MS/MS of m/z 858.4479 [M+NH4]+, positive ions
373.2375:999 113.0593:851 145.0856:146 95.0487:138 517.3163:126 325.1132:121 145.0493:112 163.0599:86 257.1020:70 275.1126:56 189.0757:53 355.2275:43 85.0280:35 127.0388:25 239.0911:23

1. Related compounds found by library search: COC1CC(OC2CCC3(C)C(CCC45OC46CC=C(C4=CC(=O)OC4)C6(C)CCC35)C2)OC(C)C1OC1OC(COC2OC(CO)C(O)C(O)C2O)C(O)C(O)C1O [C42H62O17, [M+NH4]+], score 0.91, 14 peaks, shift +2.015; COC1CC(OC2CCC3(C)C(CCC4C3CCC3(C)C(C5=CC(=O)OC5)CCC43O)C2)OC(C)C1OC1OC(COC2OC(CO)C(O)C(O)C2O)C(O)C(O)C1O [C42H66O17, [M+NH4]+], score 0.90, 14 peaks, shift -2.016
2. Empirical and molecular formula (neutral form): C42H64O17
3. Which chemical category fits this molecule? Organooxygen compounds / Carbohydrates and carbohydrate conjugates
4. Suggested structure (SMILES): COC1CC(OC2CCC3(C)C(CCC45CCC(C6=CC(=O)OC6)C(C)(CCC43)C5=O)C2)OC(C)C1OC1OC(COC2OC(CO)C(O)C(O)C2O)C(O)C(O)C1O
5. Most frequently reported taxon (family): Apocynaceae
6. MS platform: Orbitrap ID-X
7. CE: NCE 20%
